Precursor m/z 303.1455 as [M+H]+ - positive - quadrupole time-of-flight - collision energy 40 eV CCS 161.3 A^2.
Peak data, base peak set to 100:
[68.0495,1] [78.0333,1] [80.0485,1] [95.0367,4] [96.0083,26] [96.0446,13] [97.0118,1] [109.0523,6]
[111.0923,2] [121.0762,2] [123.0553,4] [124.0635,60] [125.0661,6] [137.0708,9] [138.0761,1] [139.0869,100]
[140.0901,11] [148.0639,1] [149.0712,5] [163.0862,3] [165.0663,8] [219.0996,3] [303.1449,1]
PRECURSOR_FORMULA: C15H19N4O3+. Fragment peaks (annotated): 139.0869 C7H11N2O+, 137.0708 C7H9N2O+, 124.0635 C6H8N2O+, 96.0446 C5H6NO+, 96.0083 C4H2NO2+. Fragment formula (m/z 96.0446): C5H6NO+. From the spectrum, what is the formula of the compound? C15H18N4O3. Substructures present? amide, aniline nitrogen, pyridine, pyrrolidine. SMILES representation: CN(C)c1ncccc1OC1CCN(C(=O)c2ccon2)C1.
